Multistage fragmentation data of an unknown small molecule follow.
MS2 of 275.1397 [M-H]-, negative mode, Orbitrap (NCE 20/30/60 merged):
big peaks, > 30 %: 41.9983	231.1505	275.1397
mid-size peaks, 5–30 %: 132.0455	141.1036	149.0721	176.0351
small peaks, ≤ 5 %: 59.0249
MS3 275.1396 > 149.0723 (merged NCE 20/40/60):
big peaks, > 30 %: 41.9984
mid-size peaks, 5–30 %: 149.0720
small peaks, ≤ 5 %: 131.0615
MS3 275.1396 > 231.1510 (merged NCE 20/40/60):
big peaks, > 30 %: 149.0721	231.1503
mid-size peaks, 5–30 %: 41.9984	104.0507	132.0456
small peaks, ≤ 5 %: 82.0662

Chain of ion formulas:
C15H19N2O3- -(C7H10O2)-> C8H9N2O-
C15H19N2O3- -(CO2)-> C14H19N2O-
Formula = C15H20N2O3
Smiles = CC1(C)CCCN1C(=O)NCc1cccc(C(=O)O)c1
